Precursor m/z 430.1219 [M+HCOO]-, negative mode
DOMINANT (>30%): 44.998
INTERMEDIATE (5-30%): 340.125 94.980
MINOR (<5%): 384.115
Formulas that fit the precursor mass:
C20H17F2N3O3 (-0.3 ppm), C15H29ClNO4PS (-1.7 ppm), C13H17F2N9OS (-2.0 ppm), C12H24N3O9P (-3.4 ppm); 60 CHNOPSFCl formulas within 5 ppm
What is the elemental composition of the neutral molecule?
C20H17F2N3O3
Major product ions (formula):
340.125 C19H16F2N3O-; 44.998 CHO2-
Enter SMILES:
c1cc(F)ccc1-n1cc(C(=O)O)c(=O)c2cc(F)c(N3CCNCC3)cc21
Name:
Sarafloxacin
Which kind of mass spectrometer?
Orbitrap ID-X
Collision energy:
NCE 20%
